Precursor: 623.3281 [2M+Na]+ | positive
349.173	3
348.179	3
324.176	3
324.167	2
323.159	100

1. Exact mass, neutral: 300.1699
2. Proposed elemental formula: C15H20N6O
3. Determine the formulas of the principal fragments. 323.159 C15H20N6NaO+
4. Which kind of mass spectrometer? Bruker timsTOF Pro 2
5. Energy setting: 20 eV
6. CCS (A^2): 242.2
